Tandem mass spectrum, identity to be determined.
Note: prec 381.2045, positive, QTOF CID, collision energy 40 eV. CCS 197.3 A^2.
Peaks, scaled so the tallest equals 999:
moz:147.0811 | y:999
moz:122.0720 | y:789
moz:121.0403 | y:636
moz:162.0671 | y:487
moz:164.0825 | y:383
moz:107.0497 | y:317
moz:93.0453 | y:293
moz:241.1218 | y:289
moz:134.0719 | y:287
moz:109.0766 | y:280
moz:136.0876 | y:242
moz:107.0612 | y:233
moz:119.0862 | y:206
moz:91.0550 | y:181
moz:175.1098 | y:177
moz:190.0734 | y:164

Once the [M+H]+ adduct is accounted for, M = 381.2045 - 1.0073 = 380.1972 Da.
Tolerance 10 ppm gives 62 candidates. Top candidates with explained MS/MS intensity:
C15H27F3N6S +0.6 ppm, 100%
C18H29N4O3P -1.3 ppm, 100%
C19H29ClN4O2 -1.8 ppm, 100%
C20H24N6O2 +3.0 ppm, 100%
C15H25ClN10 +5.3 ppm, 95%
Candidate C20H24N6O2 preferred (+3.0 ppm, RDBE 12); candidates such as C15H27F3N6S achieve the same coverage only with more heteroatom kinds.
Top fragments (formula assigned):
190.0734 C8H8N5O+, loss of C12H17NO
164.0825 C8H10N3O+, loss of C12H15N3O
162.0671 C8H8N3O+, loss of C12H17N3O
147.0811 C10H11O+, loss of C10H14N6O
119.0862 C9H11+, loss of C11H14N6O2
107.0497 C7H7O+, loss of C13H18N6O
91.0550 C7H7+, loss of C13H18N6O2; benzyl/tropylium
The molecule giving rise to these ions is CCOc1ccc(C2CCCN2C(=O)c2nnn(-c3ccn(C)n3)c2C)cc1 (C20H24N6O2).
